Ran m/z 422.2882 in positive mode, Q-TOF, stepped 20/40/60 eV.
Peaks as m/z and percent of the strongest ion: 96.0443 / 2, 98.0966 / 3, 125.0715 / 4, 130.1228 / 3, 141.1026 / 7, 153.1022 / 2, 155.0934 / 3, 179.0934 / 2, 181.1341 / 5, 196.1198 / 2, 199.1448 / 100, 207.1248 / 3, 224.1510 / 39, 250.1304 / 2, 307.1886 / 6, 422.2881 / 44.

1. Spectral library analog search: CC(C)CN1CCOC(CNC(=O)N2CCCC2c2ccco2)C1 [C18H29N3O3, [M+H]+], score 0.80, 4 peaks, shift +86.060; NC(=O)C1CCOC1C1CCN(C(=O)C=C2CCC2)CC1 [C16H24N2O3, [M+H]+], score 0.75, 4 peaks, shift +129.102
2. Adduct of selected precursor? [M+H]+
3. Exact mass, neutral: 421.2801
4. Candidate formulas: C20H35N7O3 (+1.9 ppm), C20H43N3O2S2 (+3.0 ppm), C22H41F2NO2S (-4.0 ppm), C22H44FNOS2 (-9.3 ppm); 32 CHNOPSFCl formulas within 10 ppm
5. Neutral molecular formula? C20H35N7O3
6. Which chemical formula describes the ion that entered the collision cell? C20H36N7O3+
7. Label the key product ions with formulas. 307.1886 C14H23N6O2+; 224.1510 C10H18N5O+; 199.1448 C10H19N2O2+; 181.1341 C10H17N2O+; 155.0934 C6H11N4O+; 141.1026 C7H13N2O+; 130.1228 C7H16NO+; 125.0715 C6H9N2O+
8. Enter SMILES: CC1CN(CCCNC(=O)N2CCC(N(C)Cc3cc(=O)[nH]c(N)n3)C2)CC(C)O1
